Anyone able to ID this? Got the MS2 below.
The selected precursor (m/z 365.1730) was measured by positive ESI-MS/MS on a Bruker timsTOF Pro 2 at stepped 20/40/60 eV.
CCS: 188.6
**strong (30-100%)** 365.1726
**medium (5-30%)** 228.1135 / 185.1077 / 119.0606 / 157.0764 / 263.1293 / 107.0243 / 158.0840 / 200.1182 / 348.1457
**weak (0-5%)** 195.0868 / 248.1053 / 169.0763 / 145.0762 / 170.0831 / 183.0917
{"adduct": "[M+H]+", "formula": "C19H20N6O2", "smiles": "Cn1c(N2CCC(c3nc4ccccc4[nH]3)CC2)c(C#N)c(=O)n(C)c1=O"}
